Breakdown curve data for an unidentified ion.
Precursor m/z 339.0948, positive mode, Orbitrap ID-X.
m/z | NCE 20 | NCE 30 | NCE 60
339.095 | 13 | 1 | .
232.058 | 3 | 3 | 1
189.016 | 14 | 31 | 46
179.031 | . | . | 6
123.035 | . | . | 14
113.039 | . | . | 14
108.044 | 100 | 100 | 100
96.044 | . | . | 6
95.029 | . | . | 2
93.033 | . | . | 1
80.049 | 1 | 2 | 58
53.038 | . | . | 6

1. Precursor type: [M+H]+
2. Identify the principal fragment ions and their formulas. 189.016 C8H4F3O2+, 108.044 C6H6NO+, 80.049 C5H6N+
3. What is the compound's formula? C16H13F3N2O3
4. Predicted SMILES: FC(F)(F)Oc1ccc(C(=O)N2CCOc3ncccc3C2)cc1
